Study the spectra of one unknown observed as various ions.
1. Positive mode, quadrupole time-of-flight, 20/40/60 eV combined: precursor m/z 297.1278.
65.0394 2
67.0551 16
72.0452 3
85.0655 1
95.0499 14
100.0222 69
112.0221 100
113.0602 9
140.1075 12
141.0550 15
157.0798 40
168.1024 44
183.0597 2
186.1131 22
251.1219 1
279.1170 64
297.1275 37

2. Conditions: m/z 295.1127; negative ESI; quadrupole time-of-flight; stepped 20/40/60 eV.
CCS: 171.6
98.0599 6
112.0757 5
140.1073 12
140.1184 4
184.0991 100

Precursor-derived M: 296.1205 from 297.1278 as [M+H]+, 296.1200 from 295.1127 as [M-H]-.
Question: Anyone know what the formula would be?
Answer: C14H20N2O3S
Question: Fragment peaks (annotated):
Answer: from the [M-H]- precursor, 140.1184 C9H16O-; 140.1073 C8H14NO-; 112.0757 C6H10NO-; 98.0599 C5H8NO-
Question: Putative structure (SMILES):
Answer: CCN(CCc1nccs1)C(=O)C1CCC(C(=O)O)C1
Question: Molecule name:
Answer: rac-(1R,3S)-3-{ethyl[2-(1,3-thiazol-2-yl)ethyl]carbamoyl}cyclopentane-1-carboxylic acid
